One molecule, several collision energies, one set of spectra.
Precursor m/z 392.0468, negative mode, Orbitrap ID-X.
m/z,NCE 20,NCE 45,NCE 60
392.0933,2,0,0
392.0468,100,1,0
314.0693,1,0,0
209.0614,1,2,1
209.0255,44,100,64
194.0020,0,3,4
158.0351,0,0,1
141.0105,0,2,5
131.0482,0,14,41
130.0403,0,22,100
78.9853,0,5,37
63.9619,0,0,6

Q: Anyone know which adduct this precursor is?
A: [M-H]-
Q: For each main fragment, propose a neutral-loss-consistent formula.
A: 78.9853 CH3O2S-
Q: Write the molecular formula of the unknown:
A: C17H16ClN3O4S
Q: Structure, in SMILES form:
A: Cc1cc(Cl)ccc1OCc1nc(-c2ccc(NS(C)(=O)=O)cc2)no1
